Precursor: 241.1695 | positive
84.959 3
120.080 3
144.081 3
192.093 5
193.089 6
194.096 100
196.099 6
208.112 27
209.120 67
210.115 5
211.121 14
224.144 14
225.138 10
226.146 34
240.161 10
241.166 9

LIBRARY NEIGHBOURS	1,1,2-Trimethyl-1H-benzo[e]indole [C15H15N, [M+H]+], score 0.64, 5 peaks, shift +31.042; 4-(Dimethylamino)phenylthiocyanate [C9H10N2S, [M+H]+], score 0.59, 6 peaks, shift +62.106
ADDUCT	[M+H]+
FORMULA	C16H20N2
FRAGMENTS	226.146 C15H18N2+, 224.144 C16H18N+, 209.120 C15H15N+, 208.112 C15H14N+, 194.096 C14H12N+
NEUTRAL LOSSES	CH3 (a methyl radical) to 226.146; H3N (ammonia) to 224.144
CLASS	Biphenyls and derivatives
SMILES	Cc1cc(-c2cc(C)c(N)c(C)c2)cc(C)c1N
NAME	3,3',5,5'-Tetramethylbenzidine
INSTRUMENT	Orbitrap ID-X
COLLISION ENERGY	60% (normalized)
